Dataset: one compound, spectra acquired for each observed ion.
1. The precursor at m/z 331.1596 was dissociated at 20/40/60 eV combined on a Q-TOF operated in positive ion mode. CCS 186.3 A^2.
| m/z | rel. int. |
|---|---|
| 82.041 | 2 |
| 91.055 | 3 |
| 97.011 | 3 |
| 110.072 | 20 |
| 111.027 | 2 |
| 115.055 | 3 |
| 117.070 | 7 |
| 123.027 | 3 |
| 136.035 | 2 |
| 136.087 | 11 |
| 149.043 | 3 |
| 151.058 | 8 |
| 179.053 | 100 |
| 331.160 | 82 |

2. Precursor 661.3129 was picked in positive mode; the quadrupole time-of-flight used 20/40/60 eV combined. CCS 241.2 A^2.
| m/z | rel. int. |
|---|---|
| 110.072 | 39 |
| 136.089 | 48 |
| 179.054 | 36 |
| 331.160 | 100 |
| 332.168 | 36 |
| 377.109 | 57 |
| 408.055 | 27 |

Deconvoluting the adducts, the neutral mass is 330.1523 from 331.1596 as [M+H]+, 330.1528 from 661.3129 as [2M+H]+.
What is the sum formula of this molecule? C17H22N4OS
MS2 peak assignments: from the [M+H]+ precursor, 179.053 C10H11OS+, 151.058 C9H11S+, 136.087 C7H10N3+, 110.072 C5H8N3+, 97.011 C5H5S+
Proposed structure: CC1CCc2c(C(=O)NC(C)c3nnc4n3CCC4)csc2C1
